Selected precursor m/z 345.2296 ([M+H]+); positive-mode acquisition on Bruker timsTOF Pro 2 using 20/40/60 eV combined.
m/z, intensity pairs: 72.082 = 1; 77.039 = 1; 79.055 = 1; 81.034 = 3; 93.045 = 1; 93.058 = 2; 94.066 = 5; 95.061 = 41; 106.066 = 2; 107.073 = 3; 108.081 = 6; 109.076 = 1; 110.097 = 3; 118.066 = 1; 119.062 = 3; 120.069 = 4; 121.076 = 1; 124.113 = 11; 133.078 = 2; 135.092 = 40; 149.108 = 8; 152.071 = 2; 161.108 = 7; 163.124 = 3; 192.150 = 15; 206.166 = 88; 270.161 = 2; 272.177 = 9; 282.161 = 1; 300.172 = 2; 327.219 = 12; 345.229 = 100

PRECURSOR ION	C19H29N4O2+
NEUTRAL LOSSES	H2O (water) to 327.219
FORMULA	C19H28N4O2
SMILES	C(C1CCCN(CC)C1c1cnn(C)c1)N(C)C(=O)Cc1ccoc1
